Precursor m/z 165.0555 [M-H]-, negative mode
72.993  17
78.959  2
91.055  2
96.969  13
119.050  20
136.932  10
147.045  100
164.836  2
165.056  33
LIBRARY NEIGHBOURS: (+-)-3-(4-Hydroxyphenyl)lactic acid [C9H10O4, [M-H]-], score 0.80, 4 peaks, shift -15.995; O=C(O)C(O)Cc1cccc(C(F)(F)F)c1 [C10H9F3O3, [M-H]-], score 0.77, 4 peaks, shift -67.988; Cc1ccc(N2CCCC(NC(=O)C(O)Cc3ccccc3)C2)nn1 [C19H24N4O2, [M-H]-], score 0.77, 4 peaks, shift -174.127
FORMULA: C9H10O3
PRECURSOR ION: C9H9O3-
CLASS: Phenylpropanoids and polyketides > Phenylpropanoic acids
SMILES: O=C(O)C(O)Cc1ccccc1
NAME: DL-3-Phenyllactic acid
REPORTED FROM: Grosmannia huntii, Grosmannia crassivaginata
INSTRUMENT: Orbitrap ID-X
COLLISION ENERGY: NCE 20
